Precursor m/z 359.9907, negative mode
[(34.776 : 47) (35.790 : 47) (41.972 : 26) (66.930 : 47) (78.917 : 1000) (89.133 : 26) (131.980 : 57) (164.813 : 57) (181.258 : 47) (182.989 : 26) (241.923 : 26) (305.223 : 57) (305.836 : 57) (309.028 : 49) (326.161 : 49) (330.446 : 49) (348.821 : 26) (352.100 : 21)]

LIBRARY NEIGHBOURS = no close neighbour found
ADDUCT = [M-H]-
FORMULA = C13H16BrNO4S
NAME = 1-(2-bromobenzenesulfonyl)-6-methylpiperidine-3-carboxylic acid
SMILES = CC1CCC(C(=O)O)CN1S(=O)(=O)c1ccccc1Br
INSTRUMENT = Bruker timsTOF Pro 2
COLLISION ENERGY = 40 eV
CCS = 175.9
